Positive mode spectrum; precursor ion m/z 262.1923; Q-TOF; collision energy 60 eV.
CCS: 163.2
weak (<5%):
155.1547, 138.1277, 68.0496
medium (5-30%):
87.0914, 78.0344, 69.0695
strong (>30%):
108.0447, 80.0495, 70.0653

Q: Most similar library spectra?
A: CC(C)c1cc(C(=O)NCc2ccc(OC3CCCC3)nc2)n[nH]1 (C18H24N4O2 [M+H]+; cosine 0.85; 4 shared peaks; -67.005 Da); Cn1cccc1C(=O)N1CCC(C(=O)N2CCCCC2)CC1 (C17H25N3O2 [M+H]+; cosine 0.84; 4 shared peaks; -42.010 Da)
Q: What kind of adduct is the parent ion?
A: [M+H]+
Q: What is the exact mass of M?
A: 261.1841
Q: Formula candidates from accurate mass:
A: C13H28NO2P (-2.8 ppm), C15H23N3O (+3.5 ppm), C14H28ClNO (-3.5 ppm); 6 CHNOPSFCl formulas within 10 ppm
Q: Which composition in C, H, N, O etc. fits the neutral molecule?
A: C15H23N3O
Q: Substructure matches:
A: amide, tertiary amine, pyrrolidine
Q: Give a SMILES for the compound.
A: Cc1cc[nH]c1C(=O)NC1CCN(C2CCCC2)C1
